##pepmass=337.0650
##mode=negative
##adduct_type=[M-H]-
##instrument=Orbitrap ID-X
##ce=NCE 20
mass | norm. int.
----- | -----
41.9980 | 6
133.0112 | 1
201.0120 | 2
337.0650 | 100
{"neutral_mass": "338.0725", "formula": "C18H14N2O3S", "smiles": "c1ccccc1C(=O)c1sc(NC(=O)OC)nc1-c1ccccc1"}
